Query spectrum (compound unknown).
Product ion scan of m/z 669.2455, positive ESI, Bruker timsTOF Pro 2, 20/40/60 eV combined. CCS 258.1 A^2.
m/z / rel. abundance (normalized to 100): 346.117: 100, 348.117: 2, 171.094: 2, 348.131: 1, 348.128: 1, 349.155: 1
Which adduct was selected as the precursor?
[2M+Na]+
What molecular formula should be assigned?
C18H17N3O3
Give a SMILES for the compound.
c1c(C(=O)N(C)c2ccccc2)cccc1-c1nnc(COC)o1
What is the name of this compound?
3-[5-(methoxymethyl)-1,3,4-oxadiazol-2-yl]-N-methyl-N-phenylbenzamide
